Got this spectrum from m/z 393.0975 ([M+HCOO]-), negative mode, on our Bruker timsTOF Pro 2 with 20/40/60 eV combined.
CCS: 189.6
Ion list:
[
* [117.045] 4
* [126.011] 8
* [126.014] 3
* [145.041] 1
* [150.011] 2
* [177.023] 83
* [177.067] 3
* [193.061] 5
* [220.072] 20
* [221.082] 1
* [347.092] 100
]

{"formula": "C16H17ClN4O3", "name": "(2S,4S)-1-[1-(4-chlorophenyl)-1H-pyrazole-4-carbonyl]-4-methoxypyrrolidine-2-carboxamide", "smiles": "COC1CC(C(N)=O)N(C(=O)c2cnn(-c3ccc(Cl)cc3)c2)C1"}
